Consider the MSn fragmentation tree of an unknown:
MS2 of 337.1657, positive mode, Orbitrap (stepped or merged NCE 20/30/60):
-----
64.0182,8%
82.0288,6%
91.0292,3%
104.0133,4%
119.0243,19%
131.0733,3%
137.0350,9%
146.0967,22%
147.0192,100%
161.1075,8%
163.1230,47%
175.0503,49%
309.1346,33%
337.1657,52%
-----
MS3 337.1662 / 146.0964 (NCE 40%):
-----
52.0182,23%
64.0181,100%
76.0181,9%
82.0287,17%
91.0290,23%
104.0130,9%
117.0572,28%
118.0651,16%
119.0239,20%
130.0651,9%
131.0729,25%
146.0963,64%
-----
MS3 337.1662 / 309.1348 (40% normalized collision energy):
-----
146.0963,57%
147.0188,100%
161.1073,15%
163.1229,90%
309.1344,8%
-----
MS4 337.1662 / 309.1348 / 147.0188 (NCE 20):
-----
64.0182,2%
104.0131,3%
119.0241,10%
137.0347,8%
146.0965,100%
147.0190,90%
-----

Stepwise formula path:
C19H21N4O2+, minus C9H9N3O2 gives C10H12N+
C19H21N4O2+, minus C2H4 gives C17H17N4O2+, minus C10H14N2 gives C7H3N2O2+
1. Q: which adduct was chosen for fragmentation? [M+H]+
2. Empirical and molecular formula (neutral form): C19H20N4O2
3. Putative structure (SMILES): CCc1noc2ncc(C(=O)N3CCC(c4ccccn4)CC3)cc12
